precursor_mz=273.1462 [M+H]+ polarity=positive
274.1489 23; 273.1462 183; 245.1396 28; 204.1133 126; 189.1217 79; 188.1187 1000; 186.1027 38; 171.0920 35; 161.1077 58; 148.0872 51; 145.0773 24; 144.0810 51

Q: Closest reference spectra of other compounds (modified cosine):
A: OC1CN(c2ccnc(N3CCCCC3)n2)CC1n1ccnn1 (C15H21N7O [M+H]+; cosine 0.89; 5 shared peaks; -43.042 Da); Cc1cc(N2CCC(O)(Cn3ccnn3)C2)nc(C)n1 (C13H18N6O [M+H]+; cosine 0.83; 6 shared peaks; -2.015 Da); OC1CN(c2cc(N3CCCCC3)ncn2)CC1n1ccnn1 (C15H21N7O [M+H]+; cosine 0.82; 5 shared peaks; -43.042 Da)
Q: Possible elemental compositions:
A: C15H19F3O (+0.5 ppm), C13H16N6O (+1.3 ppm), C10H22F2N2O2S (+7.0 ppm); 19 CHNOPSFCl formulas within 10 ppm
Q: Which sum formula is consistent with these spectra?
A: C13H16N6O
Q: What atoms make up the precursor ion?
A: C13H17N6O+
Q: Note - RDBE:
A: 9
Q: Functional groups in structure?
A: alcohol, pyrrolidine, pyrimidine
Q: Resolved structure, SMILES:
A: C1(O)CN(c2cc(C3CC3)ncn2)CC1n1ccnn1
Q: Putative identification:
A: rac-(3R,4R)-1-(6-cyclopropylpyrimidin-4-yl)-4-(1H-1,2,3-triazol-1-yl)pyrrolidin-3-ol
Q: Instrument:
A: Bruker timsTOF Pro 2
Q: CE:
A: stepped 20/40/60 eV
Q: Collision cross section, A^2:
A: 165.2
